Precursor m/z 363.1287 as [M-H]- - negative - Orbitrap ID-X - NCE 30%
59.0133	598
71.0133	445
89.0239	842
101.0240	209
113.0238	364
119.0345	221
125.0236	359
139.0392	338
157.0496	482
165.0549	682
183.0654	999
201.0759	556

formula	C15H24O10
fragments	183.0654 C9H11O4-, 165.0549 C9H9O3-, 89.0239 C3H5O3-
diagnostic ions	113.0238 = hexuronic-acid or hexose ring fragment; 59.0133 = acetate or sugar cross-ring ion
class	Terpene glycosides
smiles	CC1(O)CC(O)C2(O)C=COC(OC3OC(CO)C(O)C(O)C3O)C12
name	Harpagide
reported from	Scrophularia ningpoensis, Harpagophytum procumbens, Ajuga reptans, among others
